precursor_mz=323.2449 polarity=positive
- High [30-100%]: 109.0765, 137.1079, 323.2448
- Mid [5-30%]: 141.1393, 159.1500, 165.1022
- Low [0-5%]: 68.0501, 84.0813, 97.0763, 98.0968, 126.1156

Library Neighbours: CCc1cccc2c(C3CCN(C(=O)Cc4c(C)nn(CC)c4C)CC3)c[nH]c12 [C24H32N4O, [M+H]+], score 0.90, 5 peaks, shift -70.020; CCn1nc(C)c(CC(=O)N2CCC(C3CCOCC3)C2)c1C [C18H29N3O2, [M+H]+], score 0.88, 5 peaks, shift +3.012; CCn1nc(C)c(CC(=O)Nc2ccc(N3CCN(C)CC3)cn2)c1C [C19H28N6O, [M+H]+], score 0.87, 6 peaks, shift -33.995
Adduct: [M+H]+
Formula: C17H30N4O2
Smiles: CCn1nc(C)c(CC(=O)N2CCN(CC(C)O)CC2C)c1C
Instrument: Bruker timsTOF Pro 2
Collision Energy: stepped 20/40/60 eV
Ccs: 179.6
